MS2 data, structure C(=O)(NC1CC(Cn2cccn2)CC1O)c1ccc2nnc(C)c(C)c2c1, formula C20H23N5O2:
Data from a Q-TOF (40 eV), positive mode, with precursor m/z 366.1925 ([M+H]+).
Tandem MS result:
185.072,100%
157.076,16%
202.098,10%
116.050,7%
79.055,7%
69.046,3%
77.039,3%
159.091,3%
Ion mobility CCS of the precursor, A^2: 191.8
